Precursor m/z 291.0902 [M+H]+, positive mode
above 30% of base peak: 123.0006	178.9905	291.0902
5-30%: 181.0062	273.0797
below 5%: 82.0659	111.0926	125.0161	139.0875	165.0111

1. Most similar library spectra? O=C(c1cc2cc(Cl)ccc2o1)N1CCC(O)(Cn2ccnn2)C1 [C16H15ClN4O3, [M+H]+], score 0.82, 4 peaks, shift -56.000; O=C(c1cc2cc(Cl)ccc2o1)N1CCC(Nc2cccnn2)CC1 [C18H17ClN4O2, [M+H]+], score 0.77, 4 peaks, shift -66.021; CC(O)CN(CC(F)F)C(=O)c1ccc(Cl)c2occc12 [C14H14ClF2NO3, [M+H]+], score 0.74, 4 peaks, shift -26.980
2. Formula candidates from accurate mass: C10H18ClF3N2S (-0.7 ppm), C9H19FO7S (-2.2 ppm), C15H15ClN2O2 (+2.5 ppm), C12H19Cl2F3 (+4.6 ppm), C10H21ClFO4P (-7.2 ppm); 48 CHNOPSFCl formulas within 10 ppm
3. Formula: C15H15ClN2O2
4. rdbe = 9
5. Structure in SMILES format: O=C(c1cc2cc(Cl)ccc2o1)N1CC2CNCC2C1
6. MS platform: Bruker timsTOF Pro 2
7. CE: stepped 20/40/60 eV
8. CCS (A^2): 170.2
